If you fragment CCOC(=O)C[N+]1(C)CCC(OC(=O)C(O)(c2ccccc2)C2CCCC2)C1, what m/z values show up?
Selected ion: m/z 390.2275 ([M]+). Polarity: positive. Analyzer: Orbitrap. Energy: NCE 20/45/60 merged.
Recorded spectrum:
m/z	Rel. Int. (%)	Ion
58.0650	78	C3H8N+
74.0599	37	C3H8NO+
102.0548	31	C4H8NO2+
102.0911	13	C5H12NO+
130.0861	100	C6H12NO2+
160.0966	79	C7H14NO3+
188.1279	98	C9H18NO3+
390.2270	97	C22H32NO5+
